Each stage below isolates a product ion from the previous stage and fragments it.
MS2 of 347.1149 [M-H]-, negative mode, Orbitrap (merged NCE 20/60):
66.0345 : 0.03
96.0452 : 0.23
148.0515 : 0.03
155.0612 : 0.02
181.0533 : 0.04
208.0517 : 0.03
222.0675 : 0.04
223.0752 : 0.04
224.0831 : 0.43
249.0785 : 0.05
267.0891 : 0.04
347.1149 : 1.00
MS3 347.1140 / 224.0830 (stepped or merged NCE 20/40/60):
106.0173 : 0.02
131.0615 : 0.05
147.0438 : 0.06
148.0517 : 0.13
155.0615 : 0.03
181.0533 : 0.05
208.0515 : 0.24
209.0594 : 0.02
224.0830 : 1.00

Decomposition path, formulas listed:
C19H15N4O3-, minus C6H5NO2 gives C13H10N3O-
Q: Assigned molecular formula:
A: C19H16N4O3
Q: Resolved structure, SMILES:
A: Cc1nn(-c2ccccc2)c2[nH]cc(C(=O)NCc3ccco3)c(=O)c12
